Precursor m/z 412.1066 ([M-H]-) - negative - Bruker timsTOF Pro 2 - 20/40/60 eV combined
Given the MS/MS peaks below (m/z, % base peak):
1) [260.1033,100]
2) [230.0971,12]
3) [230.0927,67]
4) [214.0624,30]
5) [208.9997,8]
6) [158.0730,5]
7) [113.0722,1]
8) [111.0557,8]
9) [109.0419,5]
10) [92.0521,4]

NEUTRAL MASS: 413.1142
PRECURSOR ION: C21H19ClN3O4-
FRAGMENTS: 260.1033 C13H14N3O3-, 230.0927 C12H12N3O2-, 214.0624 C11H8N3O2-
FORMULA: C21H20ClN3O4
RDBE: 13
GROUPS: ester; amide; benzene ring; pyrazole; aryl chloride
SMILES: Cn1c(C)c(NC(=O)COC(=O)Cc2ccc(Cl)cc2)c(=O)n1-c1ccccc1
